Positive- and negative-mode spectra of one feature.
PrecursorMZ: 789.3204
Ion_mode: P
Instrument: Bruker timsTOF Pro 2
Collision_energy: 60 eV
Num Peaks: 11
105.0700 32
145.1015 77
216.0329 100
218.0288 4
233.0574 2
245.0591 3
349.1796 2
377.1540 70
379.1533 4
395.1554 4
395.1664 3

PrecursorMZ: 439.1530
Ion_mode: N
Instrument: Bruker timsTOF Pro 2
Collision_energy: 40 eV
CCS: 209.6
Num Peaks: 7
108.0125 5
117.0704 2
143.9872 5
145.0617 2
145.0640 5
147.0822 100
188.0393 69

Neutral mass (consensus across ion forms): 394.1566 from 789.3204 as [2M+H]+, 394.1548 from 439.1530 as [M+HCOO]-
1. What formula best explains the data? C19H26N2O5S
2. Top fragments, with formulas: from the [2M+H]+ precursor, 216.0329 C8H10NO4S+, 145.1015 C11H13+, 105.0700 C8H9+
3. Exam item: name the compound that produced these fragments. 4-(dimethylsulfamoyl)-N-{3-hydroxy-2-[(4-methylphenyl)methyl]propyl}-5-methylfuran-2-carboxamide
4. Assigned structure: Cc1ccc(CC(CO)CNC(=O)c2cc(S(=O)(=O)N(C)C)c(C)o2)cc1
